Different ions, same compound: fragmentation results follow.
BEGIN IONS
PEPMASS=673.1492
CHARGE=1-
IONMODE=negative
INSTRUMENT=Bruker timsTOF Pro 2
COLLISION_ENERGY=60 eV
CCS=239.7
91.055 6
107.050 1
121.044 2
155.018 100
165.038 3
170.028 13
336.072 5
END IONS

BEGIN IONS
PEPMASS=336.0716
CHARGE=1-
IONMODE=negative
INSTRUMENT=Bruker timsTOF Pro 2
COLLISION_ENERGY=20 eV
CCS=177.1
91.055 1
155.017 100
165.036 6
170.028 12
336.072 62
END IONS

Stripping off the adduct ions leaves 337.0782 from 673.1492 as [2M-H]-; 337.0789 from 336.0716 as [M-H]-.
FORMULA	C16H16FNO4S
FRAGMENTS	from the [2M-H]- precursor, 170.028 C7H8NO2S-; 155.018 C7H7O2S-; 91.055 C7H7-
SMILES	Cc1ccc(S(=O)(=O)NC(Cc2ccc(F)cc2)C(=O)O)cc1
